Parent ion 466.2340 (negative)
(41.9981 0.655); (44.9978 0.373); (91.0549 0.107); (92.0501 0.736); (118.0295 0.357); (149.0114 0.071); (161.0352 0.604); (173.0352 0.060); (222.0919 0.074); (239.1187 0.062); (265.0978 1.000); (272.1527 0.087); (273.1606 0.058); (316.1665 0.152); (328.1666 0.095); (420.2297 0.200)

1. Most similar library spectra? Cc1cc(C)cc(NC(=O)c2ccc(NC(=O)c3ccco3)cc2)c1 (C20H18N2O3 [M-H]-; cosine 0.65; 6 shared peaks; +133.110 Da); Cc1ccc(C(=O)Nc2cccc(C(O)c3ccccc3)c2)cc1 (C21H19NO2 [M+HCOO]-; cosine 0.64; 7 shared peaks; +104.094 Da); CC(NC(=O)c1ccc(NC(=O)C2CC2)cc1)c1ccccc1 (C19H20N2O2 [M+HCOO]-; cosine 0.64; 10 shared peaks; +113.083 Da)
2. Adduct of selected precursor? [M+HCOO]-
3. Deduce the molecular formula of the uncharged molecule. C25H31N3O3
4. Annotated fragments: 420.2297 C25H30N3O3-, 316.1665 C17H22N3O3-, 265.0978 C16H13N2O2-, 161.0352 C8H5N2O2-, 118.0295 C7H4NO-, 92.0501 C6H6N-, 91.0549 C7H7-, 41.9981 CNO-
5. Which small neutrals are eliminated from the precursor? CH2O2 (formic acid from the adduct) to 420.2297
6. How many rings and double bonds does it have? 12
7. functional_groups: amide, urea, benzene ring, pyrrolidine
8. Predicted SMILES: O=C(NCCc1ccccc1)c1ccc(NC(=O)N2CCC(C3CCOCC3)C2)cc1
9. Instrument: Orbitrap ID-X
10. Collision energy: 60% (normalized)
